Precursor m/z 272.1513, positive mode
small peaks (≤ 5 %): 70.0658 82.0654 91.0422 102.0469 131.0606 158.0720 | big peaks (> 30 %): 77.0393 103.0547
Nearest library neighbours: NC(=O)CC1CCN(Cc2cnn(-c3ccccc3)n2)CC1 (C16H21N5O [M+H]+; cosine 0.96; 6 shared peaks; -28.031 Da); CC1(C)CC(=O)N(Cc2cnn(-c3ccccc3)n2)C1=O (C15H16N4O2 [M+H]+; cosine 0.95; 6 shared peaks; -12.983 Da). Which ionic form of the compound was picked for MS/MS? [M+H]+. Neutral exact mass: 271.1433. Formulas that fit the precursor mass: C14H17N5O (+2.6 ppm), C10H22FNO6 (+3.3 ppm), C13H22ClN3O (-4.1 ppm), C11H23F2NO2S (+8.4 ppm), C11H21N5OS (-9.8 ppm); 14 CHNOPSFCl formulas within 10 ppm. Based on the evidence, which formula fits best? C14H17N5O. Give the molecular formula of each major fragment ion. 158.0720 C9H8N3+, 91.0422 C6H5N+, 77.0393 C6H5+. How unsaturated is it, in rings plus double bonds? 9. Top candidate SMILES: NC(=O)C1CCCN1Cc1ncn(-c2ccccc2)n1. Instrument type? Bruker timsTOF Pro 2. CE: 60 eV. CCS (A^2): 164.5.
